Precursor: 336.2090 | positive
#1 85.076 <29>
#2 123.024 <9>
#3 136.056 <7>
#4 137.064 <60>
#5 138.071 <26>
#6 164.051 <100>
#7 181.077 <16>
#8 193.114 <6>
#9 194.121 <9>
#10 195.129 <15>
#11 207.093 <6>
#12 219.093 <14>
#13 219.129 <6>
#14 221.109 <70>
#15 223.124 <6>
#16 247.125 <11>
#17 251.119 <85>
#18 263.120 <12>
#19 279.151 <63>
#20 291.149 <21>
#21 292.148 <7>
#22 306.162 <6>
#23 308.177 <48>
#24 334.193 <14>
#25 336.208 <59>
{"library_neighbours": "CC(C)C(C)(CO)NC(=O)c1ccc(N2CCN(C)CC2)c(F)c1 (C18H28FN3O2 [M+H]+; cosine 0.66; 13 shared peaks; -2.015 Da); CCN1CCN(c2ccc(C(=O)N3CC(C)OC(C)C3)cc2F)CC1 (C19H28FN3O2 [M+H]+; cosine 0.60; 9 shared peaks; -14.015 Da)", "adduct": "[M+H]+", "formula": "C18H26FN3O2", "fragments": "308.177 C16H23FN3O2+, 279.151 C15H20FN2O2+, 251.119 C13H16FN2O2+, 221.109 C12H14FN2O+, 164.051 C9H7FNO+, 138.071 C8H9FN+, 137.064 C8H8FN+, 85.076 C4H9N2+", "smiles": "N1(C)CCN(c2ccc(C(=O)NC3(COC)CCC3)cc2F)CC1", "instrument": "Bruker timsTOF Pro 2", "collision_energy": "40 eV", "ccs": "196.9"}
